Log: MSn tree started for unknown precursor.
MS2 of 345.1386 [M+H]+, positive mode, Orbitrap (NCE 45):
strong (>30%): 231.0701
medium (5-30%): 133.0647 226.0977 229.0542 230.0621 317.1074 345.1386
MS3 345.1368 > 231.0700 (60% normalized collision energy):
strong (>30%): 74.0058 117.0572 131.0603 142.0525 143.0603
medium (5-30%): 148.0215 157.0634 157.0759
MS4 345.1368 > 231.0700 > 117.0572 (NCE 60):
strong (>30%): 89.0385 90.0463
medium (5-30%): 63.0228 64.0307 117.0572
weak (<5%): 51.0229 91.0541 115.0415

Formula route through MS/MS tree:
C17H21N4O2S+ -(C6H10O2)-> C11H11N4S+ -(C3H4N3S)-> C8H7N+
1. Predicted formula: C17H20N4O2S
2. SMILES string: c1(-c2nnc(SC(CC)C(=O)OCC)n2C)c[nH]c2ccccc12
